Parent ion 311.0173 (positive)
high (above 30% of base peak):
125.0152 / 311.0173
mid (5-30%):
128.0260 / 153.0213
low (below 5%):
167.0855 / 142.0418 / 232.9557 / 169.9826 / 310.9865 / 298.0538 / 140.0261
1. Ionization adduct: [M+H]+
2. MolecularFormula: C14H12Cl2N2S
3. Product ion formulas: 128.0260 C6H7ClN+, 125.0152 C7H6Cl+
4. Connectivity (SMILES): S=C(NCc1cccc(Cl)c1)Nc1ccc(Cl)cc1
5. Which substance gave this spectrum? N-(3-chlorobenzyl)-N'-(4-chlorophenyl)thiourea
6. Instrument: Orbitrap ID-X
7. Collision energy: NCE 20
